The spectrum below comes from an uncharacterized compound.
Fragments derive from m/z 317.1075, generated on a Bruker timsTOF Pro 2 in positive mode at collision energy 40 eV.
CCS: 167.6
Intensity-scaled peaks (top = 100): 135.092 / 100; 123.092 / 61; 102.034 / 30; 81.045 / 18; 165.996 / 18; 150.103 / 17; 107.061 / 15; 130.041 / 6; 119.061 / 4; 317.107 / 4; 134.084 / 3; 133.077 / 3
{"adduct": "[M+H]+", "neutral_mass": "316.0994", "precursor_ion": "C15H17N4O2S+", "fragments": "165.996 C7H4NO2S+; 135.092 C8H11N2+; 123.092 C7H11N2+; 102.034 C7H4N+; 81.045 C4H5N2+", "formula": "C15H16N4O2S", "rdbe": "10", "groups": "nitrile; sulfonamide; benzene ring; pyrazole", "smiles": "N#Cc1cccc(S(=O)(=O)NCc2cnn3c2CCCC3)c1"}
